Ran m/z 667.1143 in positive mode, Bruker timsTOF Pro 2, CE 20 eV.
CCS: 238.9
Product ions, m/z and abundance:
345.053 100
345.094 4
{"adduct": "[2M+Na]+", "formula": "C14H14N2O5S"}
